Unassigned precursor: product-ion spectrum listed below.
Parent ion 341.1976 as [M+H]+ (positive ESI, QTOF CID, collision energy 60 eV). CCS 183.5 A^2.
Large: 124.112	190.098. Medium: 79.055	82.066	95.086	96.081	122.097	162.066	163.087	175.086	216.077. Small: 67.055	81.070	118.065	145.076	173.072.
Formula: C19H24N4O2
Smiles: Cc1cc(=O)c(-c2noc(C34CCCCC3NCC4)n2)c2n1CCC2
Name: rac-8-{5-[(3aR,7aS)-octahydro-1H-indol-3a-yl]-1,2,4-oxadiazol-3-yl}-5-methyl-1,2,3,7-tetrahydroindolizin-7-one
